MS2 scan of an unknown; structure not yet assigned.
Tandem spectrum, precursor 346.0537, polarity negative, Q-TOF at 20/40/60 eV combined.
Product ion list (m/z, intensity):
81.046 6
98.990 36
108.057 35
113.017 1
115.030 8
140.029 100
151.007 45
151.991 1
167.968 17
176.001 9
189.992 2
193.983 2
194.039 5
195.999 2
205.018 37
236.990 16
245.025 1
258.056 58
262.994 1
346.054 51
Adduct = [M-H]-
Formula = C15H14ClN5OS
Smiles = C=CCn1cnnc1SC(C)C(=O)Nc1ccc(C#N)c(Cl)c1
